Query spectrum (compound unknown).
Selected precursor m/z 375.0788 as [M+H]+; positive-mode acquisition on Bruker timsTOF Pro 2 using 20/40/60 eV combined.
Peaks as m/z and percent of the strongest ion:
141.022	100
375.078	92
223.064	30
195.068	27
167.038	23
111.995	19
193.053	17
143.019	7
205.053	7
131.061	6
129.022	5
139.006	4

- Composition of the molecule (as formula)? C18H16Cl2N4O
- Top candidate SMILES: c1ccc(Cl)c(-c2noc(C3CCN(c4ccc(Cl)cn4)CC3)n2)c1
